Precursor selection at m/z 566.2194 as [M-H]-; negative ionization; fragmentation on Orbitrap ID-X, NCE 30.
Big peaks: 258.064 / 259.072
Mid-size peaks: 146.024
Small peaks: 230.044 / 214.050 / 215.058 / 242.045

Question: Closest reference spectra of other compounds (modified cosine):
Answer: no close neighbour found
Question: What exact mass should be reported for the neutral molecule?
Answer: 567.2282
Question: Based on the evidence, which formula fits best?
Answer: C32H30FN5O4
Question: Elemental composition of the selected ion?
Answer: C32H29FN5O4-
Question: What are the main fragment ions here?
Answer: 259.072 C13H11N2O4-; 214.050 C12H8NO3-; 146.024 C8H4NO2-
Question: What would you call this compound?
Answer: Mezigdomide
Question: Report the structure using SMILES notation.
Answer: N#Cc1ccc(N2CCN(Cc3ccc(COc4cccc5c4CN(C4CCC(=O)NC4=O)C5=O)cc3)CC2)c(F)c1
